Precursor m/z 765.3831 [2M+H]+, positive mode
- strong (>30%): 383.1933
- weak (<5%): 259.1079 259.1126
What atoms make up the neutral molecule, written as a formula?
C20H25F3N2O2
Chemical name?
2-cyclohexyl-1-{4-[3-(trifluoromethyl)benzoyl]piperazin-1-yl}ethan-1-one
Proposed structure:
O=C(CC1CCCCC1)N1CCN(C(=O)c2cccc(C(F)(F)F)c2)CC1
MS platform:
Bruker timsTOF Pro 2
Energy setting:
20 eV
CCS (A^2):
285.2
